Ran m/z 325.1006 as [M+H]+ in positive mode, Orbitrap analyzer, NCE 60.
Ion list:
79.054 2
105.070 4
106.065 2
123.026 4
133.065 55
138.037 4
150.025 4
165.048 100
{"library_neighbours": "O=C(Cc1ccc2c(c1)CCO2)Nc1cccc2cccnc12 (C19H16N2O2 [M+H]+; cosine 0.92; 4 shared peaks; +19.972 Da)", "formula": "C18H16N2O2S", "precursor_ion": "C18H17N2O2S+", "fragments": "165.048 C8H9N2S+; 133.065 C9H9O+; 105.070 C8H9+", "rdbe": "12", "groups": "amide; benzene ring; thiazole", "smiles": "Cc1ccc2nc(NC(=O)Cc3ccc4c(c3)CCO4)sc2c1"}
